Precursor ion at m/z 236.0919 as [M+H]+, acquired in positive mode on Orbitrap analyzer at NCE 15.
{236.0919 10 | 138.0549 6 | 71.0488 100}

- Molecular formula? C12H13NO4
- Fragmentation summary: 138.0549 C7H8NO2+; 71.0488 C4H7O+
- Total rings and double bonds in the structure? 7
- Functional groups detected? carboxylic acid, amide, benzene ring
- SMILES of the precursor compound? O=C(O)c1cccc(NC(=O)C2CCCO2)c1
